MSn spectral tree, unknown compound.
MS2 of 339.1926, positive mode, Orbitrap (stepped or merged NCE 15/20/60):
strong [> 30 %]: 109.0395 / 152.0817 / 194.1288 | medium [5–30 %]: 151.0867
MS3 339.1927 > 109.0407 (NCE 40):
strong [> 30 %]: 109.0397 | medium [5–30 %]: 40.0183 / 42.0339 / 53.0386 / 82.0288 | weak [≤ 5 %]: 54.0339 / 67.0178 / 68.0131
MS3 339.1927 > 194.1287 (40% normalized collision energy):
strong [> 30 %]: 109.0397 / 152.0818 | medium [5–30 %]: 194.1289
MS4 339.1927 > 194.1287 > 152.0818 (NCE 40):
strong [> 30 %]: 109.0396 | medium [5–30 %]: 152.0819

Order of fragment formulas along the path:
C18H23N6O+ -(C8H7N3)-> C10H16N3O+ -(C3H6)-> C7H10N3O+
ADDUCT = [M+H]+
FORMULA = C18H22N6O
SMILES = Cc1c(C(=O)NCCn2cc(-c3ccccc3)nn2)cnn1C(C)C
